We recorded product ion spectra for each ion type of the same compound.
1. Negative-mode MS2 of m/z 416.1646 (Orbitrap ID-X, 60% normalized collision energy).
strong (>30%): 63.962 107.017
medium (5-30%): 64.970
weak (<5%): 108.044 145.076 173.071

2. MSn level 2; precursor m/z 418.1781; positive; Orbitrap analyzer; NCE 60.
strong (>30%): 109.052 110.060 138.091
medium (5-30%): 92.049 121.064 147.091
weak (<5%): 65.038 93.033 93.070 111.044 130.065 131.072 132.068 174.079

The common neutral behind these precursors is 417.1719 from 416.1646 as [M-H]-; 417.1708 from 418.1781 as [M+H]+.
Question: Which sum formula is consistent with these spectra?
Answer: C21H27N3O4S
Question: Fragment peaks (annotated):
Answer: from the [M+H]+ precursor, 147.091 C9H11N2+; 138.091 C8H12NO+; 110.060 C6H8NO+; 109.052 C6H7NO+; 92.049 C6H6N+
Question: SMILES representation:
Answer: CCCS(=O)(=O)N1CCCc2cc(NC(=O)Nc3ccccc3OCC)ccc21
